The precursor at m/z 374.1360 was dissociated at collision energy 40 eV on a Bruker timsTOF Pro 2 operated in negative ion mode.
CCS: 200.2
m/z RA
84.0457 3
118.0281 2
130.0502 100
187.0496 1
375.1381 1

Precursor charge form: [M-H]-
Which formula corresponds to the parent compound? C18H21N3O6
Assign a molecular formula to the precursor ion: C18H20N3O6-
Write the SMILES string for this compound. COc1ccc(-c2noc(CCCC(=O)N3CCOC(C(=O)O)C3)n2)cc1
Name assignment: 4-{4-[3-(4-methoxyphenyl)-1,2,4-oxadiazol-5-yl]butanoyl}morpholine-2-carboxylic acid
